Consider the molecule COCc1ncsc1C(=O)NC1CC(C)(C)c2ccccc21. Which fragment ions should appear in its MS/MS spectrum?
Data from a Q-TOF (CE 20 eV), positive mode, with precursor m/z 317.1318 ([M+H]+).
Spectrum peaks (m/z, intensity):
strong (>30%): 145.1015 [C11H13+] 141.0121 [C5H5N2OS+]
medium (5-30%): 317.1323 [C17H21N2O2S+] 173.0383 156.0116 [C6H6NO2S+]
weak (<5%): 285.1061 [C16H17N2OS+]
